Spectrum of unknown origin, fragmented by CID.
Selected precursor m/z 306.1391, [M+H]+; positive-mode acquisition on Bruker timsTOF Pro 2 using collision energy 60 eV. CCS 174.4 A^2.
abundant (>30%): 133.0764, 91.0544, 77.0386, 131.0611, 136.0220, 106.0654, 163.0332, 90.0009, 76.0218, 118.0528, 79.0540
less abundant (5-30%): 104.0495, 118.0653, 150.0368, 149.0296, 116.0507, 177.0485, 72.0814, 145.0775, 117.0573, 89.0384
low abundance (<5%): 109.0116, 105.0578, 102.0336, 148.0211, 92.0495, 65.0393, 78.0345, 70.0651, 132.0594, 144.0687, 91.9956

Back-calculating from [M+H]+, 306.1391 - 1.0073 yields a neutral mass of 305.1318 Da.
Formula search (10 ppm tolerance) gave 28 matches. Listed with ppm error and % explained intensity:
C11H20FN5O2S -1.1 ppm, 84%
C14H19N5OS +2.6 ppm, 97%
C12H24N3O2PS -2.8 ppm, 84%
C16H17F2N3O -7.0 ppm, 69%
Looks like C14H19N5OS is the answer: fragments fit, +2.6 ppm, RDBE 8.
Fragment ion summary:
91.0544 C7H7+, loss of C7H13N5OS
90.0009 C2H4NOS+, loss of C12H16N4
79.0540 C6H7+, loss of C8H13N5OS
77.0386 C6H5+, loss of C8H15N5OS; phenyl
72.0814 C4H10N+, loss of C10H10N4OS
Suggested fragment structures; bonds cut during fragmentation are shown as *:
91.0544 *c1ccc(C)cc1
90.0009 *NC(=O)CS*
79.0540 *c1ccc(*)cc1
77.0386 *c1ccc(*)cc1
Candidate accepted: CCC(C)NC(=O)CSc1nnnn1-c1ccc(C)cc1, C14H19N5OS.
